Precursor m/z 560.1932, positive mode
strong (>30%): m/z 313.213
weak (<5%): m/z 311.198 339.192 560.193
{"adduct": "[M+H]+", "neutral_mass": "559.1865", "formula": "C26H31Cl2N7O3", "precursor_ion": "C26H32Cl2N7O3+", "class": "Organoheterocyclic compounds > Diazinanes > Piperazines", "groups": "methoxy; tertiary amine; aniline nitrogen; urea; benzene ring; piperazine; pyrimidine", "smiles": "CCN1CCN(c2ccc(Nc3cc(N(C)C(=O)Nc4c(Cl)c(OC)cc(OC)c4Cl)ncn3)cc2)CC1", "name": "Infigratinib", "instrument": "Orbitrap ID-X", "collision_energy": "NCE 20%"}
